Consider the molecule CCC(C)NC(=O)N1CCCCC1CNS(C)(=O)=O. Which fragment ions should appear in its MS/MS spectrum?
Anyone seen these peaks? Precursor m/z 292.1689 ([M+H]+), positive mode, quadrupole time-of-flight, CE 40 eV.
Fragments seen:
```text
69.0702,2
70.0655,3
79.0546,6
81.0701,19
84.0811,13
98.0966,100
108.0114,9
115.1225,12
122.0275,3
141.1022,22
176.0725,2
193.1010,78
195.0972,5
```
CCS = 164.5
